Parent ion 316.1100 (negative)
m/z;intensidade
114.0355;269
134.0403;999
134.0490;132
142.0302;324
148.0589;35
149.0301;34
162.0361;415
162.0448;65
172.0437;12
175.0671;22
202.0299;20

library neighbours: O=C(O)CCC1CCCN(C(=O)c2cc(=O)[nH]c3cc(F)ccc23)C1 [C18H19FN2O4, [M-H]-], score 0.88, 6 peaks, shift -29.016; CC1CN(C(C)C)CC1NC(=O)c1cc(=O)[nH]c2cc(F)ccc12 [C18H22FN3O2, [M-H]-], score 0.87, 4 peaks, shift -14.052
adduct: [M-H]-
formula: C16H16FN3O3
smiles: CC1CN(C(=O)c2cc(=O)[nH]c3cc(F)ccc23)CC1C(N)=O
instrument: Bruker timsTOF Pro 2
collision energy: 60 eV
ccs: 174.0
